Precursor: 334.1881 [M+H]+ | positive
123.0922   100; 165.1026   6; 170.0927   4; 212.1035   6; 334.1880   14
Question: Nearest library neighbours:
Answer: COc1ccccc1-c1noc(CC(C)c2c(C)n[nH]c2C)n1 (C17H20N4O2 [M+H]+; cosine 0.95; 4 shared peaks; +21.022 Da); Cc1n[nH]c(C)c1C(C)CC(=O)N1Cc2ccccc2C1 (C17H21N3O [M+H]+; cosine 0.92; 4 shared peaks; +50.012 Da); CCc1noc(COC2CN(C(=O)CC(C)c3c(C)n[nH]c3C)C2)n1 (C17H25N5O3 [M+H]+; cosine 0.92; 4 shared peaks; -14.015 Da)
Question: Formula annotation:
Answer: C16H23N5O3
Question: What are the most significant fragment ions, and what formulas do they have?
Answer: 212.1035 C9H14N3O3+, 165.1026 C9H13N2O+, 123.0922 C7H11N2+
Question: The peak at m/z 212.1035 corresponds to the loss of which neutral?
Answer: C7H10N2
Question: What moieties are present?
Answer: amide; pyrazole
Question: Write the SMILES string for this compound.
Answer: Cc1noc(COC2CN(C(=O)CC(C)c3c(C)n[nH]c3C)C2)n1
Question: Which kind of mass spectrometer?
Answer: Bruker timsTOF Pro 2
Question: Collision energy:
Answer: 20/40/60 eV combined
Question: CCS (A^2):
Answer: 173.3
